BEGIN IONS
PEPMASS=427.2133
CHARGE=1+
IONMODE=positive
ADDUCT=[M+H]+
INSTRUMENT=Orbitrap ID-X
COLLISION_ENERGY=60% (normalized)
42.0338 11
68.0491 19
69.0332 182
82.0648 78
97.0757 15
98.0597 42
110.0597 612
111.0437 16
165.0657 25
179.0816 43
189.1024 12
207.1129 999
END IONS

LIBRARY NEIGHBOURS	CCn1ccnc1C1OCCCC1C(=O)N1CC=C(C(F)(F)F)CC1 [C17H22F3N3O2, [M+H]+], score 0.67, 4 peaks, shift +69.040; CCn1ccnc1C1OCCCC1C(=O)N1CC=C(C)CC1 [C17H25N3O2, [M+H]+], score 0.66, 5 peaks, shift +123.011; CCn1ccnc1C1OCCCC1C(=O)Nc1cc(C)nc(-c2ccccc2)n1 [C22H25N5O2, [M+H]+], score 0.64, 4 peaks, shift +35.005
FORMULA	C23H27FN4O3
SMILES	Cc1nc2n(c(=O)c1CCN1CCC(c3noc4cc(F)ccc34)CC1)CCCC2O
NAME	Paliperidone
